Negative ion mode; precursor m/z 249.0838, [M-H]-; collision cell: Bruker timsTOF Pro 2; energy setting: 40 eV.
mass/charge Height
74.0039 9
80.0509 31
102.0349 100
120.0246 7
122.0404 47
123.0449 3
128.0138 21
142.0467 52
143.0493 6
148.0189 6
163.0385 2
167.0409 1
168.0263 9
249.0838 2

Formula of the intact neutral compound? C13H12F2N2O. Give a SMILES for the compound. CC1CC1(C#N)C(=O)Nc1cccc(C(F)F)c1. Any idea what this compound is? 1-cyano-N-[3-(difluoromethyl)phenyl]-2-methylcyclopropane-1-carboxamide.
